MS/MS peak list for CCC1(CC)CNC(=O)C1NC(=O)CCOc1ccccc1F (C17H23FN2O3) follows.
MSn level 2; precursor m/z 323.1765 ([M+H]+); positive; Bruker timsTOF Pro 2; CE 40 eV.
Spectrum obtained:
100.113 100
125.040 21
157.134 13
140.108 12
97.046 6
97.102 6
167.051 4
139.124 3
129.139 2
112.113 2
111.092 2
CCS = 171.0
